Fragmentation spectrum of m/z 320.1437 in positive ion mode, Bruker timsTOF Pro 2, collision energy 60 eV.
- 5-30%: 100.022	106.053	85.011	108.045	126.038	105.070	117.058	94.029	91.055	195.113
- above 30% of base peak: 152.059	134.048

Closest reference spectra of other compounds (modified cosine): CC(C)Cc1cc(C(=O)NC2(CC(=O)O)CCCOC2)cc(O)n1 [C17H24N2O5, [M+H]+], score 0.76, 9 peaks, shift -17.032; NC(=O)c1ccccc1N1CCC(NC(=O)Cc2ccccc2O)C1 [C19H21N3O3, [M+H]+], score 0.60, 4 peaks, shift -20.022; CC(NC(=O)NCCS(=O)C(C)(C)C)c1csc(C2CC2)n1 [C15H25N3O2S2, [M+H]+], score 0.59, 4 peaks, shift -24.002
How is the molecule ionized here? [M+H]+
Elemental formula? C16H21N3O2S
Annotated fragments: 152.059 C7H8N2O2+, 134.048 C7H6N2O+, 126.038 C6H8NS+, 117.058 C8H7N+, 108.045 C6H6NO+, 106.053 C6H6N2+, 100.022 C4H6NS+, 94.029 C5H4NO+
Enter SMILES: Cc1ncc(C(C)NC(=O)c2cc(O)nc(CC(C)C)c2)s1
